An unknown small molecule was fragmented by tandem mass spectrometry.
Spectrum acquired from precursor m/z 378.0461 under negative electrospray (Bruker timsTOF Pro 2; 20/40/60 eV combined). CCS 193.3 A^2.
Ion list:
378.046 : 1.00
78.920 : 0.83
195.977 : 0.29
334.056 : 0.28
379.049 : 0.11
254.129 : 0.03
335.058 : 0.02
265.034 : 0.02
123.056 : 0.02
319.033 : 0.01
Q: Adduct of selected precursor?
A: [M-H]-
Q: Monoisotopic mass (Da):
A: 379.0532
Q: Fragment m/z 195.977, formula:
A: C8H7BrN-
Q: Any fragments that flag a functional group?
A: 78.920 = bromide
Q: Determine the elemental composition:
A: C16H18BrN3O3
Q: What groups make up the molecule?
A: carboxylic acid; tertiary amine; benzene ring; piperidine; aryl bromide
Q: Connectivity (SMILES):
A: Cc1noc(C2CCN(Cc3ccc(C(=O)O)cc3Br)CC2)n1
